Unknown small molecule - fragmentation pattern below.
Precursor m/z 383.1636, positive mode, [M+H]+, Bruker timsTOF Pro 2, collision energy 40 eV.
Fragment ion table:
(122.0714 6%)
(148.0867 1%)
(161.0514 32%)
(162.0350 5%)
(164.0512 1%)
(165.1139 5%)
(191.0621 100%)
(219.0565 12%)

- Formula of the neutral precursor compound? C19H19FN6O2
- Record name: 7-fluoro-6-methyl-3-{2-oxo-2-[4-(pyrimidin-2-yl)piperazin-1-yl]ethyl}-3,4-dihydroquinazolin-4-one
- What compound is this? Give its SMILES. Cc1cc2c(=O)n(CC(=O)N3CCN(c4ncccn4)CC3)cnc2cc1F
